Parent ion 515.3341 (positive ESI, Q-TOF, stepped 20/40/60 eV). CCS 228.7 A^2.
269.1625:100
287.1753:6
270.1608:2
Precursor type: [2M+Na]+
What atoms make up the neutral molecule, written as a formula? C15H22N2O
